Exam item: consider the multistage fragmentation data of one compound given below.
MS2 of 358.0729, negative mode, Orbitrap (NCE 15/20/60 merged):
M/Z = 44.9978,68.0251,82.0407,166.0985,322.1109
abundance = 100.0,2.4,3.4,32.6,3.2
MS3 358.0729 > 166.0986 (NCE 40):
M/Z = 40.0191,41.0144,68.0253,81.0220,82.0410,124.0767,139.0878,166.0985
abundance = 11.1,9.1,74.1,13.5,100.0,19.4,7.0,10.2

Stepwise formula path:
C15H18Cl2N3O3- -(C7H6Cl2O2)-> C8H12N3O-
adduct: [M+HCOO]-
formula: C14H17Cl2N3O
class: Benzenoids > Benzene and substituted derivatives > Halobenzenes
name: Hexaconazole
smiles: CCCCC(O)(Cn1cncn1)c1ccc(Cl)cc1Cl
